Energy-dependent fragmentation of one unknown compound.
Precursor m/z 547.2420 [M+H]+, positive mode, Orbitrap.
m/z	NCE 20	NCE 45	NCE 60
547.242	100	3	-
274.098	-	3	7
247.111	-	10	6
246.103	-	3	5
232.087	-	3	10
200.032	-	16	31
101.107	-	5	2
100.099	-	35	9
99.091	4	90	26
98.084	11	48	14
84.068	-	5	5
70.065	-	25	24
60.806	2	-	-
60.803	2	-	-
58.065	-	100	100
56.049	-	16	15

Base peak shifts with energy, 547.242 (C30H30F3N6O+) first, then 58.065 (C3H8N+) at the top of the ramp.
Composition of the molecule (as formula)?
C30H29F3N6O
Annotation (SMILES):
CCc1ccc(C(=O)Nc2cc(CN3CCN(C)CC3)cc(C(F)(F)F)c2)cc1C#Cc1cnc2ccnn2c1
